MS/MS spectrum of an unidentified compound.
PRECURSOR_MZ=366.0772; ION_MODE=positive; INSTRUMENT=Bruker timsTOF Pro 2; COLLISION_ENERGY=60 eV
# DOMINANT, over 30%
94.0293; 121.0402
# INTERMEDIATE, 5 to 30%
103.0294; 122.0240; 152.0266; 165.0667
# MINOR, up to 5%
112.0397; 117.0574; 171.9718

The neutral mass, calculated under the [M+H]+ assumption, is 366.0772 - 1.0073 = 365.0699 Da.
Elemental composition C17H17Cl2N3O2 (+0.4 ppm, RDBE 10), picked from 129 formulas within 10 ppm.
Product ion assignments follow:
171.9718 C7H4Cl2N+, loss of C10H14N2O2
165.0667 C8H9N2O2+, loss of C9H9Cl2N
152.0266 C8H7ClN+, loss of C9H11ClN2O2
122.0240 C6H4NO2+, loss of C11H14Cl2N2
121.0402 C6H5N2O+, loss of C11H13Cl2NO
103.0294 C6H3N2+, loss of C11H15Cl2NO2
94.0293 C5H4NO+, loss of C12H14Cl2N2O
What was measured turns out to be O=C(c1cccc(=O)[nH]1)N1CCN(c2cc(Cl)ccc2Cl)CC1C, i.e. C17H17Cl2N3O2.
